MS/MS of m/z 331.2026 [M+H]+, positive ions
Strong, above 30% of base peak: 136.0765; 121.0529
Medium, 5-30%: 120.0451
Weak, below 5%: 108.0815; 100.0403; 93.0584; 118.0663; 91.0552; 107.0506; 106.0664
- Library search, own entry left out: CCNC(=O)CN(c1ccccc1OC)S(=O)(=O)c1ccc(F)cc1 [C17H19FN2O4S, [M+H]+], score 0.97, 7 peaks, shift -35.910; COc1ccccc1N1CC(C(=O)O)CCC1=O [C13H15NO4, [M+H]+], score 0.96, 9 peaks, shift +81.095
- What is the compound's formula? C19H26N2O3
- Which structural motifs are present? amide, lactam, methoxy, benzene ring
- What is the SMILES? COc1ccccc1N1CC(C(=O)NC2CCC(C)CC2)CC1=O
- MS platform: Bruker timsTOF Pro 2
- Which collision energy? 40 eV
- CCS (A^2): 186.6
